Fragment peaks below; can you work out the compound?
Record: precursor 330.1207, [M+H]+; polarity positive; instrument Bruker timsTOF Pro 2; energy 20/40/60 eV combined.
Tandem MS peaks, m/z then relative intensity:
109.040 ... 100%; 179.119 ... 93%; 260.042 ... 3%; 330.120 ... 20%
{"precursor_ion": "C13H18F2N5OS+", "fragments": "260.042 C8H8F2N5OS+, 179.119 C10H15N2O+, 109.040 C5H5N2O+", "formula": "C13H17F2N5OS", "rdbe": "7", "groups": "amide; pyrazole", "smiles": "CCC(CC)n1nc(C(=O)Nc2nnc(C(F)F)s2)cc1C"}
